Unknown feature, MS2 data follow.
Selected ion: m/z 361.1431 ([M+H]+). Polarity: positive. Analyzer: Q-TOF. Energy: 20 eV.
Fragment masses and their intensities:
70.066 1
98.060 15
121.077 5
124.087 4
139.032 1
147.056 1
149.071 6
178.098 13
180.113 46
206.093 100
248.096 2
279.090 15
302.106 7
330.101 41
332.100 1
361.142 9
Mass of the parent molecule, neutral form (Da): 360.1353. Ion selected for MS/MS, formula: C18H22ClN4O2+. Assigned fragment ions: 330.101 C17H17ClN3O2+, 302.106 C16H17ClN3O+, 279.090 C14H16ClN2O2+, 206.093 C10H12N3O2+, 180.113 C9H14N3O+, 178.098 C9H12N3O+, 149.071 C8H9N2O+, 98.060 C5H8NO+. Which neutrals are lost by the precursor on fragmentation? CH5N (methylamine) to 330.101. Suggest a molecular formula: C18H21ClN4O2. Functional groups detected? amide, lactam, benzene ring, pyrazole, aryl chloride. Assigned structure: Clc1cccc(CCNC(=O)C2CC(=O)N(C)C2c2cnn(C)c2)c1.
